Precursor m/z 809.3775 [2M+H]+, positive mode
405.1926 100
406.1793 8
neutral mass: 404.1848
formula: C23H24N4O3
instrument: Bruker timsTOF Pro 2
collision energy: 20 eV
ccs: 267.2
